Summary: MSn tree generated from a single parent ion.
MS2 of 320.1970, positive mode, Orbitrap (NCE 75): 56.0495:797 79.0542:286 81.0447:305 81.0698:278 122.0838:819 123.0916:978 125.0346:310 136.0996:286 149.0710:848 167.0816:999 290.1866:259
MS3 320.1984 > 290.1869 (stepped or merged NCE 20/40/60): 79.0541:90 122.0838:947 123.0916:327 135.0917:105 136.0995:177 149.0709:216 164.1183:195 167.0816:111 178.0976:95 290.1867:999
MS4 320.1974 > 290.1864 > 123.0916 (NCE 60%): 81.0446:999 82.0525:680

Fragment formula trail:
C17H26N3O3+ -(CH2O)-> C16H24N3O2+ -(C9H13NO2)-> C7H11N2+
1. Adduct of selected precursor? [M+H]+
2. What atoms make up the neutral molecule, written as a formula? C17H25N3O3
3. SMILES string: O=C(c1cnc2n1CCCC2)N1CCOC2(CCOCC2)CC1
4. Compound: 10-{5H,6H,7H,8H-imidazo[1,2-a]pyridine-3-carbonyl}-3,7-dioxa-10-azaspiro[5.6]dodecane
